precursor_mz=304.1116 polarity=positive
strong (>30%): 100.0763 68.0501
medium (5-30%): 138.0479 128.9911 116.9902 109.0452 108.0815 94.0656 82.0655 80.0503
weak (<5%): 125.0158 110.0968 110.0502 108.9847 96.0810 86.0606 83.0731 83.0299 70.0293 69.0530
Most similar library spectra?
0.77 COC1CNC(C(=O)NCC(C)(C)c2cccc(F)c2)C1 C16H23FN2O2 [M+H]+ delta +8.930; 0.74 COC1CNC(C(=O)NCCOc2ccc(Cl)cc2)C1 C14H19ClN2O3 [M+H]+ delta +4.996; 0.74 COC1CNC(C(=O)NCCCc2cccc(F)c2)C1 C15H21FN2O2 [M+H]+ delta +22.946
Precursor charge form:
[M+H]+
What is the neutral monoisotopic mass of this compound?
303.1037
What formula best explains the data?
C14H19ClFNO3
What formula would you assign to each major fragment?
116.9902 C5H3ClF+; 109.0452 C7H6F+; 100.0763 C5H10NO+; 82.0655 C5H8N+; 68.0501 C4H6N+
List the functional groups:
alcohol; methoxy; tertiary amine; benzene ring; pyrrolidine; aryl fluoride; aryl chloride
Putative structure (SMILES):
COC1CC(CO)N(CCOc2ccc(F)cc2Cl)C1
MS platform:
Bruker timsTOF Pro 2
Energy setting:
60 eV
Collision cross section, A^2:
165.2
